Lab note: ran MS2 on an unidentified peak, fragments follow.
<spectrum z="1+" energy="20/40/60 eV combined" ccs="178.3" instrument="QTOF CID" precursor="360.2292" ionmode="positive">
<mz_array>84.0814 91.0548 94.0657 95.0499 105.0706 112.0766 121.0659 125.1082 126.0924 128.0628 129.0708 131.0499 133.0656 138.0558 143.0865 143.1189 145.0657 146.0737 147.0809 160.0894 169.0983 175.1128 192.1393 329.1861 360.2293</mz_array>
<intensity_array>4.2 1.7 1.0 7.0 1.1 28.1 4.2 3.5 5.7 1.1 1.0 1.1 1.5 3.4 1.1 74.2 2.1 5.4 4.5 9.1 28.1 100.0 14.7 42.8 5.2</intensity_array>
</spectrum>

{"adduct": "[M+H]+", "formula": "C20H29N3O3", "smiles": "CNC(=O)C1CCCC1NC(=O)NCC1CCCc2cc(OC)ccc21"}
